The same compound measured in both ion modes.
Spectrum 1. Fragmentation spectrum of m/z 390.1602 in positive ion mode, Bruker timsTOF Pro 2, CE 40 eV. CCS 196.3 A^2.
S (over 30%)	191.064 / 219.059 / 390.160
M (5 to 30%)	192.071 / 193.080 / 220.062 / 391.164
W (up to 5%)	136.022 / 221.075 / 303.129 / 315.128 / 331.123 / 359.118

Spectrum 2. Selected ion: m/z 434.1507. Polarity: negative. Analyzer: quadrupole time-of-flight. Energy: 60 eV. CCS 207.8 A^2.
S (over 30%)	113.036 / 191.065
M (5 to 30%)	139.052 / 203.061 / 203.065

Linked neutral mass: 389.1529 from 390.1602 as [M+H]+, 389.1525 from 434.1507 as [M+HCOO]-
Proposed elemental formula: C18H23N5O3S. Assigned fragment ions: from the [M+H]+ precursor, 331.123 C16H19N4O2S+; 219.059 C11H11N2OS+; 193.080 C10H13N2S+; 191.064 C10H11N2S+. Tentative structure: CCc1nc(C)c2c(C)c(C(=O)N3CCN(CC(=O)NC)C(=O)C3)sc2n1. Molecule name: 2-(4-{2-ethyl-4,5-dimethylthieno[2,3-d]pyrimidine-6-carbonyl}-2-oxopiperazin-1-yl)-N-methylacetamide.
